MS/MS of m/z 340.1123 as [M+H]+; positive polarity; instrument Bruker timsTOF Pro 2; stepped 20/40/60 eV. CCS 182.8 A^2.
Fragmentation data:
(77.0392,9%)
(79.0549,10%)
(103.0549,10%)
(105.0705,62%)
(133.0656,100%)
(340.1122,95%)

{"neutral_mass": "339.1041", "precursor_ion": "C18H18N3O2S+", "diagnostic_ions": "77.0392 = phenyl", "formula": "C18H17N3O2S", "rdbe": "12", "smiles": "COc1ccc(-c2nsc(NC(=O)c3cc(C)ccc3C)n2)cc1"}
